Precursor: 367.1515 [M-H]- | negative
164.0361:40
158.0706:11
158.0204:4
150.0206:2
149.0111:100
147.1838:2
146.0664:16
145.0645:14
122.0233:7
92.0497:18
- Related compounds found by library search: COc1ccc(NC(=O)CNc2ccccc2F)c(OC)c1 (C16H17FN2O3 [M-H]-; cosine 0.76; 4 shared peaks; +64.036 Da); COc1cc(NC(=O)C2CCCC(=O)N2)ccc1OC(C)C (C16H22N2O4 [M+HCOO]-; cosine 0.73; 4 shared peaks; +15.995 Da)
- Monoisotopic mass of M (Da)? 368.1597
- Give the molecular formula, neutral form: C18H20N6O3
- Fragment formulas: 164.0361 C8H6NO3-; 92.0497 C6H6N-
- 2D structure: COc1ccc(NC(=O)CNc2cccc(-n3nnnc3C)c2)cc1OC
- Instrument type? Bruker timsTOF Pro 2
- CE: 40 eV
- CCS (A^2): 211.8
